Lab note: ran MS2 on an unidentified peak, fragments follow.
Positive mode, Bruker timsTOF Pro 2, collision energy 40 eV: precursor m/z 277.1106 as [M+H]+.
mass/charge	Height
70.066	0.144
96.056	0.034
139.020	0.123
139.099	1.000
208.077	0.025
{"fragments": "139.020 C7H4FO2+; 70.066 C4H8N+", "formula": "C13H13FN4O2", "rdbe": "9", "smiles": "CC1c2nncn2CCN1C(=O)c1cccc(F)c1O"}
